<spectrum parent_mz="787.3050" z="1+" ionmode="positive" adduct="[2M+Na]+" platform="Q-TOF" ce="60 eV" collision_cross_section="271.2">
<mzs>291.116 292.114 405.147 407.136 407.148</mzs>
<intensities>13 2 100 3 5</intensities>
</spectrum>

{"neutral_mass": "382.1562", "formula": "C18H26N2O5S"}
